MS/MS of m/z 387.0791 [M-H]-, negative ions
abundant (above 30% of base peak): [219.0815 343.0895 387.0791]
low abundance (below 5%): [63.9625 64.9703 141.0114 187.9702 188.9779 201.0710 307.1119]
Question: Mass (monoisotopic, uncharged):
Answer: 388.0860
Question: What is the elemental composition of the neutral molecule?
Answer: C16H21ClN2O5S
Question: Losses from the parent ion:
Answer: CO2 (carbon dioxide) to 343.0895
Question: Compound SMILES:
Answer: Cc1c(Cl)cc(C(=O)O)cc1S(=O)(=O)NCC1(N2CCOCC2)CC1
Question: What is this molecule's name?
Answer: 3-chloro-4-methyl-5-({[1-(morpholin-4-yl)cyclopropyl]methyl}sulfamoyl)benzoic acid
Question: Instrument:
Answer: Bruker timsTOF Pro 2
Question: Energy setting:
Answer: stepped 20/40/60 eV
Question: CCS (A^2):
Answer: 185.8
